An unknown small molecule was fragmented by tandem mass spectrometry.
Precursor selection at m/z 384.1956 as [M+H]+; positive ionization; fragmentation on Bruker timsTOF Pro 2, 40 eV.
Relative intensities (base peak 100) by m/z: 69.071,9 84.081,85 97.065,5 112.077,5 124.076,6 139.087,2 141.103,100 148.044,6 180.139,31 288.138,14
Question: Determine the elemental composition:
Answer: C18H29N3O4S
Question: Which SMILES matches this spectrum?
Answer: C1CCC(S(=O)(=O)NCc2cc(C(C)C)no2)CN1C(=O)C1CCCC1
